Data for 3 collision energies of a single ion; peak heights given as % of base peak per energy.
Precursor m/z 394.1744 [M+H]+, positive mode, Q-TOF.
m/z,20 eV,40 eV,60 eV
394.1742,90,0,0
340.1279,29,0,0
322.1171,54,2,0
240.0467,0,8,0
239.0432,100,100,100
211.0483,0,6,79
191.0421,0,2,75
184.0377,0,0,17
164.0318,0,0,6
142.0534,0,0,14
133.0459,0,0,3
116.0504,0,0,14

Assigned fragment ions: 340.1279 C16H17F3N3O2+; 322.1171 C16H15F3N3O+; 239.0432 C11H6F3N2O+; 211.0483 C10H6F3N2+; 191.0421 C10H5F2N2+. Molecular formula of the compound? C20H22F3N3O2. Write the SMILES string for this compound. O=C(c1ccc(-n2ccc(C(F)(F)F)n2)cc1)N1CCC(OC2CCC2)CC1.
